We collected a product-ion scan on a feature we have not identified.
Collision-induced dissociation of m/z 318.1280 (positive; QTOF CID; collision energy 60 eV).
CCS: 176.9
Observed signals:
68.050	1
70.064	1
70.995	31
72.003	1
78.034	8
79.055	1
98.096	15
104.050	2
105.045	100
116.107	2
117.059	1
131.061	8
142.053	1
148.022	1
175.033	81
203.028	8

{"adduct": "[M+H]+", "neutral_mass": "317.1198", "formula": "C16H19N3O2S", "groups": "amide; pyridine; morpholine; thiazole", "smiles": "s1cc(CC(=O)N2CC(C)OC(C)C2)nc1-c1ccccn1"}
